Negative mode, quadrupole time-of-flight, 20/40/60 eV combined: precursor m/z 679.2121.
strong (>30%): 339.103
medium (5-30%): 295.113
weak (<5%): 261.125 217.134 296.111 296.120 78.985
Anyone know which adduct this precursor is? [2M-H]-
Predicted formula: C15H20N2O5S
Inferred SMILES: Cc1ccc(C(=O)N2CCCC(C(=O)O)C2)cc1NS(C)(=O)=O
Name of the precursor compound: 1-(3-methanesulfonamido-4-methylbenzoyl)piperidine-3-carboxylic acid
